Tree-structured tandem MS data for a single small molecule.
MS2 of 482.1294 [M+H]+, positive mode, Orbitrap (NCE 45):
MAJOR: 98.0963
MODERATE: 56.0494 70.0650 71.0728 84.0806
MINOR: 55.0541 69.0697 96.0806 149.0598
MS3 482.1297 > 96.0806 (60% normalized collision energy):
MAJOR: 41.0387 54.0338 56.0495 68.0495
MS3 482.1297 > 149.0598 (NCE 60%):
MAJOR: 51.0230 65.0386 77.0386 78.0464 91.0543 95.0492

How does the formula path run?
C25H25ClN3O3S+ -(C19H15ClN2O3S)-> C6H10N+
C25H25ClN3O3S+ -(C16H16ClN3OS)-> C9H9O2+
Which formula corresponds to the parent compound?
C25H24ClN3O3S
Give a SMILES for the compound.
COc1cc(-n2cnc3cc(-c4ccc(Cl)cc4)sc3c2=O)ccc1OCCN1CCCC1
